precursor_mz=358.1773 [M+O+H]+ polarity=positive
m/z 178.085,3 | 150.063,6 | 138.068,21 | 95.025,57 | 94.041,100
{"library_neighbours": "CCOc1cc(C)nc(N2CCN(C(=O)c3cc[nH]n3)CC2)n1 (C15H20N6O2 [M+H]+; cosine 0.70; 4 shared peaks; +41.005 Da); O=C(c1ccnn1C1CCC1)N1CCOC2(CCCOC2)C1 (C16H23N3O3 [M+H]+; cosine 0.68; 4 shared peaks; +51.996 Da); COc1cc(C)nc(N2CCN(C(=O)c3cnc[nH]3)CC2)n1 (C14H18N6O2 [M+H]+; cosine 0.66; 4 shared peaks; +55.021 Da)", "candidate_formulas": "C19H23N3O3 (+3.4 ppm), C15H27F3NO2P (+5.7 ppm), C9H27N9OS2 (-8.5 ppm); 41 CHNOPSFCl formulas within 10 ppm", "formula": "C19H23N3O3", "precursor_ion": "C19H24N3O4+", "fragments": "138.068 C6H8N3O+; 95.025 C4H3N2O+; 94.041 C4H4N3+", "smiles": "COc1ccc2c(c1)OCCN(C(=O)c1ccnn1C1CCCC1)C2", "name": "4-(1-cyclopentyl-1H-pyrazole-5-carbonyl)-8-methoxy-2,3,4,5-tetrahydro-1,4-benzoxazepine", "instrument": "Bruker timsTOF Pro 2", "collision_energy": "60 eV", "ccs": "189.9"}
